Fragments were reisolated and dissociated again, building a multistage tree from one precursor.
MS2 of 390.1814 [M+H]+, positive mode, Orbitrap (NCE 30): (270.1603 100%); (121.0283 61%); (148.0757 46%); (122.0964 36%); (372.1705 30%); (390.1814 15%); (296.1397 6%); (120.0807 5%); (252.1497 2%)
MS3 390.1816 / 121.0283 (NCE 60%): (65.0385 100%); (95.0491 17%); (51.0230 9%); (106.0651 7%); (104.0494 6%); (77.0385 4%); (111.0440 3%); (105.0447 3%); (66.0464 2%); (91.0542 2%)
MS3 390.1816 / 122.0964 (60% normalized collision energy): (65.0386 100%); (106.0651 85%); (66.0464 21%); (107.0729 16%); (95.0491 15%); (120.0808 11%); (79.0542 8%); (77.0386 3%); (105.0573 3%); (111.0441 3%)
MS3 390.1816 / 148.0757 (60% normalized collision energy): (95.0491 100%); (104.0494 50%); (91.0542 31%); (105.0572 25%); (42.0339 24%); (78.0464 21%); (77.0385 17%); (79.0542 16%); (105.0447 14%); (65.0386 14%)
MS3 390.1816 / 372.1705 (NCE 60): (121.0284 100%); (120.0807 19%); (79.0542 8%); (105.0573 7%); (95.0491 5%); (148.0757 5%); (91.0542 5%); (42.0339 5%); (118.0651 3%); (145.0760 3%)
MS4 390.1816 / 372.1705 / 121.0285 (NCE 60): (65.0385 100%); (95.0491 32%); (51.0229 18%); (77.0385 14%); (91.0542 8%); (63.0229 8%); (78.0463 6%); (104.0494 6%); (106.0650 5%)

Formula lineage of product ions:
C23H24N3O3+, minus C16H19N3O gives C7H5O2+
C23H24N3O3+, minus C15H12N2O3 gives C8H12N+
C23H24N3O3+, minus C14H14N2O2 gives C9H10NO+
C23H24N3O3+, minus H2O gives C23H22N3O2+, minus C16H17N3 gives C7H5O2+
Q: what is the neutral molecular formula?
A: C23H23N3O3
Q: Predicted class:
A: Benzene and substituted derivatives / Anilides
Q: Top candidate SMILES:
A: Cc1ccc(NC(=O)c2cccc(N(C)C)c2)cc1NC(=O)c1ccc(O)cc1
